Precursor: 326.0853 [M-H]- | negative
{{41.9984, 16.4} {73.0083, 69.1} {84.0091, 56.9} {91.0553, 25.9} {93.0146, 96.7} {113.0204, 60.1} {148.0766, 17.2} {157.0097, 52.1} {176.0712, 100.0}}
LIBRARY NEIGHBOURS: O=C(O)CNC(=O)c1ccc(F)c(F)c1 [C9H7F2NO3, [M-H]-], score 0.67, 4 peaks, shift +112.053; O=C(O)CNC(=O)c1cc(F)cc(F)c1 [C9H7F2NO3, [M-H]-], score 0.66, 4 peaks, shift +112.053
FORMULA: C18H17NO3S
FRAGMENTS: 176.0712 C10H10NO2-, 148.0766 C9H10NO-, 91.0553 C7H7-, 84.0091 C3H2NO2-, 73.0083 C6H-, 41.9984 CNO-
GROUPS: amide, alcohol, benzene ring, furan, thiophene
SMILES: Cc1ccccc1C(=O)NCC(O)c1ccc(-c2ccsc2)o1
INSTRUMENT: Orbitrap ID-X, MSn scans merged into one pseudo-MS2
COLLISION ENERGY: NCE 20/30/40/60 merged
